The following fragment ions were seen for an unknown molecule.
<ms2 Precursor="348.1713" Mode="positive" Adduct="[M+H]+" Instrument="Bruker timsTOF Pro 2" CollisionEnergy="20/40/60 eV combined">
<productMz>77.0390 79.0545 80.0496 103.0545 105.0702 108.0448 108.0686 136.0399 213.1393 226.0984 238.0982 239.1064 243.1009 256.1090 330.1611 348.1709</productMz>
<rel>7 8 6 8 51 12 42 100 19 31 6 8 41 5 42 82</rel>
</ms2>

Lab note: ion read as [M+H]+, so M = 348.1713 - 1.0073 = 347.1640 Da.
The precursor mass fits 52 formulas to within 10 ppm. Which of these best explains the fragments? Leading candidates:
C13H23ClFN7O +1.0 ppm, 100%
C18H22FN3O3 -1.4 ppm, 88%
C12H23FN7O2P +1.5 ppm, 100%
C21H21N3O2 +1.9 ppm, 100%
C11H19F2N9O2 +3.0 ppm, 100%
Result: C21H21N3O2 (+1.9 ppm, RDBE 13). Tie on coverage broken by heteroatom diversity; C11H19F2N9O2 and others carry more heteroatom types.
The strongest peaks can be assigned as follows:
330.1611 C21H20N3O+, loss of water (H2O)
243.1009 C13H13N3O2+, loss of C8H9
226.0984 C13H12N3O+, loss of C8H10O
213.1393 C14H17N2+, loss of C7H5NO2
136.0399 C7H6NO2+, loss of C14H16N2
108.0686 C6H8N2+, loss of C15H14NO2
108.0448 C6H6NO+, loss of C15H16N2O
105.0702 C8H9+, loss of C13H13N3O2
103.0545 C8H7+, loss of C13H15N3O2
Suggested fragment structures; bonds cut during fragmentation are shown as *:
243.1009 *Nc1ccc(NC(=O)c2ccc(C)[nH]c2=O)cc1
213.1393 *Nc1ccc(NCCc2ccccc2)cc1
136.0399 *C(=O)c1ccc(C)[nH]c1=O
108.0686 *Nc1ccc(N*)cc1
Taken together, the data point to Cc1ccc(C(=O)Nc2ccc(NCCc3ccccc3)cc2)c(=O)[nH]1 (C21H21N3O2).
